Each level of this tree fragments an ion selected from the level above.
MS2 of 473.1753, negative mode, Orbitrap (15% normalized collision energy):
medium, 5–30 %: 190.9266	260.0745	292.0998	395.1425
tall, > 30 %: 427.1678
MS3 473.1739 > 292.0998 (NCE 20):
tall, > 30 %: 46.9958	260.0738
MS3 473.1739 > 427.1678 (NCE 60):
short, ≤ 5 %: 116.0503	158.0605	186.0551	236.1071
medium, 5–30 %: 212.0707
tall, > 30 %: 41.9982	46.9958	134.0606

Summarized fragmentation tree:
C24H29N2O6S- -(C9H11NO3)-> C15H18NO3S-
C24H29N2O6S- -(CH2O2)-> C23H27N2O4S-
Q: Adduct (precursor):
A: [M+HCOO]-
Q: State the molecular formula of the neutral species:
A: C23H28N2O4S
Q: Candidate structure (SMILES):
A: COC(=O)C(CCSC)NC(=O)C(Cc1ccccc1)NC(=O)c1ccc(C)cc1
